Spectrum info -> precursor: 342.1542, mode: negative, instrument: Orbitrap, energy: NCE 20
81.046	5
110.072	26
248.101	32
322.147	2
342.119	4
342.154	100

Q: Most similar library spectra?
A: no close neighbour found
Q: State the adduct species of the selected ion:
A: [M-H]-
Q: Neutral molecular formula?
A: C18H19F2N5
Q: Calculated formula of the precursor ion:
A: C18H18F2N5-
Q: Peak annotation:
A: 248.101 C13H12F2N3-; 110.072 C5H8N3-; 81.046 C4H5N2-
Q: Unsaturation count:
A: 11
Q: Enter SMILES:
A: Cc1cn[nH]c1CNC1CCc2nc(-c3ccc(F)cc3F)cn2C1
